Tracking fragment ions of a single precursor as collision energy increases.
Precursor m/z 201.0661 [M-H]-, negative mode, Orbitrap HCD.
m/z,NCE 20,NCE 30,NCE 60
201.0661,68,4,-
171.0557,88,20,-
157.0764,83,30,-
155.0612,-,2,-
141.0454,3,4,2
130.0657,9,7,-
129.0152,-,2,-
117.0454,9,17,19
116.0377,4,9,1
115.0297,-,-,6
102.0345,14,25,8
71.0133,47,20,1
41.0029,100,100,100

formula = C11H10N2O2
smiles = O=C(O)C1CN(c2ccccc2C#N)C1
